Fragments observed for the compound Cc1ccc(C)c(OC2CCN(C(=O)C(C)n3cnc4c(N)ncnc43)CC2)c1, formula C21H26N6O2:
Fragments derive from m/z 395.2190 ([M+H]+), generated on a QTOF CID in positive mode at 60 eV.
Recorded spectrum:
msms <- data.frame(m_z = c(82.066, 96.081, 105.071, 110.097, 111.105, 119.036, 135.067, 136.063, 145.052, 148.063, 162.078, 273.146),
  y = c(210, 172, 55, 79, 73, 119, 64, 464, 119, 405, 1000, 86),
  annotation = c("C5H8N+", "C6H10N+", "C8H9+", "C7H12N+", "C7H13N+", "C5H3N4+", NA, "C5H6N5+", "C7H5N4+", "C6H6N5+", "C7H8N5+", "C13H17N6O+"))
Collision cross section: 188.4
